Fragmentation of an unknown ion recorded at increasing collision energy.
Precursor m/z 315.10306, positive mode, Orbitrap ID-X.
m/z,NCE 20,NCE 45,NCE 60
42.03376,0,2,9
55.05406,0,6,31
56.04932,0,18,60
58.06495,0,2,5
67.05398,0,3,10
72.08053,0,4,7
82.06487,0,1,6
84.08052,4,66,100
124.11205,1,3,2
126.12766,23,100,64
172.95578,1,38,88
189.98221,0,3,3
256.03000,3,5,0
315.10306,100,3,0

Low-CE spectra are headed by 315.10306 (C15H21Cl2N2O+); high-CE spectra are headed by 84.08052 (C5H10N+).
1. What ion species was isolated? [M+H]+
2. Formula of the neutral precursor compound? C15H20Cl2N2O
3. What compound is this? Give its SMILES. CC(C)N1CCC(NC(=O)c2c(Cl)cccc2Cl)CC1
